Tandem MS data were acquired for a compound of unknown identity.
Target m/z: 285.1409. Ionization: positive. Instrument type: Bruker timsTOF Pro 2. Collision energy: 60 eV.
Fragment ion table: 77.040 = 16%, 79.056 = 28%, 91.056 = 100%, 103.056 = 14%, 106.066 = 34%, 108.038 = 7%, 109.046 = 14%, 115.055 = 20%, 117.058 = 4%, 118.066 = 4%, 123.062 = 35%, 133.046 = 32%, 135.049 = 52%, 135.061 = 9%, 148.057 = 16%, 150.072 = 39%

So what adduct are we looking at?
[M+H]+
Neutral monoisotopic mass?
284.1325
Which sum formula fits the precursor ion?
C17H18FN2O+
Which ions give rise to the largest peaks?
150.072 C9H9FN+, 148.057 C9H7FN+, 135.061 C9H8F+, 135.049 C8H6FN+, 133.046 C9H6F+, 123.062 C8H8F+, 109.046 C7H6F+, 108.038 C7H5F+
What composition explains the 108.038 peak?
C7H5F+
Neutral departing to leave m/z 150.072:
C8H9NO
Key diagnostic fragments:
109.046 = fluorobenzyl
Suggest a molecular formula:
C17H17FN2O
Number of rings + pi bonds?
10
Which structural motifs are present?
amide; primary amine; benzene ring; aryl fluoride
Putative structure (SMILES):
NC(C(=O)N1CCc2ccc(F)cc2C1)c1ccccc1
